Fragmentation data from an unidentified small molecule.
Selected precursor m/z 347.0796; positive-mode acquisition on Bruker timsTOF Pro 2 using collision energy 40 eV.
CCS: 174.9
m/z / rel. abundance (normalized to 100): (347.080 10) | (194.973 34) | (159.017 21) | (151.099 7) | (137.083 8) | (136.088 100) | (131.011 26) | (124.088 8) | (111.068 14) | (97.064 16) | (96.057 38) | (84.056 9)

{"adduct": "[M+H]+", "formula": "C13H13F3N4O2S", "smiles": "S(=O)(=O)(NCc1nnc(C)n1C1CC1)c1cc(F)c(F)c(F)c1"}
